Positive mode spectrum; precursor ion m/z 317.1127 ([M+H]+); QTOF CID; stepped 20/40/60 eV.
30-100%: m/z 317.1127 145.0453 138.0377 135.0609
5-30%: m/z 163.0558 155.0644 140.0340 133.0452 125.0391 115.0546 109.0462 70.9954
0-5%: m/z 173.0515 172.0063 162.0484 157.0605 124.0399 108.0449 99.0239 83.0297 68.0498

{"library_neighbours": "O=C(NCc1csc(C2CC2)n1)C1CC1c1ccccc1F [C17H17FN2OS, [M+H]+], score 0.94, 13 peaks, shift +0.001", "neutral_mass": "316.1046", "formula": "C17H17FN2OS", "smiles": "C1C(C(=O)NCc2csc(C3CC3)n2)C1c1cccc(F)c1"}
